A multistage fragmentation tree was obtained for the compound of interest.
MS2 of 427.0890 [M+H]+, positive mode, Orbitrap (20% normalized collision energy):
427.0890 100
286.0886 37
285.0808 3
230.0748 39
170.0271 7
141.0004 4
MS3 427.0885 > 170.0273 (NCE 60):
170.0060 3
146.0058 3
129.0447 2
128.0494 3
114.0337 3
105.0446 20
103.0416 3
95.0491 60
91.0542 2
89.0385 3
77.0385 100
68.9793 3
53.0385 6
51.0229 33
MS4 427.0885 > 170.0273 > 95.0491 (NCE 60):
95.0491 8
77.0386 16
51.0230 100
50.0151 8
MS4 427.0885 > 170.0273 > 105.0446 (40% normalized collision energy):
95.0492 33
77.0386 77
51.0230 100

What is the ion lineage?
C20H19N4O3S2+ -(C13H11N3OS)-> C7H8NO2S+
Q: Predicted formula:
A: C20H18N4O3S2
Q: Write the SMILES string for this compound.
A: CCc1nc(-c2cccc(-c3noc(CNS(=O)(=O)c4ccccc4)n3)c2)cs1
Q: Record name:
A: N-({3-[3-(2-ETHYL-1,3-THIAZOL-4-YL)PHENYL]-1,2,4-OXADIAZOL-5-YL}METHYL)BENZENESULFONAMIDE
